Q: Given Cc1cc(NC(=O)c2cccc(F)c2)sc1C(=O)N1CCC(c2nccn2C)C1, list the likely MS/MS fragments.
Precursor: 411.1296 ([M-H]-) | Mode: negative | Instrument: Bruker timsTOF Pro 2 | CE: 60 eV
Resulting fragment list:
big peaks [over 30%]: 82.997; 106.030; 110.007; 136.994; 138.002; 180.060; 232.024; 288.105
